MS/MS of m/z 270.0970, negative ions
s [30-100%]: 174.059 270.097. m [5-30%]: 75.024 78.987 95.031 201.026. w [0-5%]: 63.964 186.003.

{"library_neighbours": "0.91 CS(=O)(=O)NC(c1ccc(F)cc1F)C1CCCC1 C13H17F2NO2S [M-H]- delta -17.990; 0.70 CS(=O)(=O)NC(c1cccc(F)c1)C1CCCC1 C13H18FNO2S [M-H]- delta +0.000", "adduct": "[M-H]-", "formula": "C13H18FNO2S", "smiles": "CS(=O)(=O)NC(c1ccccc1F)C1CCCC1", "name": "N-[cyclopentyl(2-fluorophenyl)methyl]methanesulfonamide", "instrument": "Bruker timsTOF Pro 2", "collision_energy": "stepped 20/40/60 eV", "ccs": "160.6"}
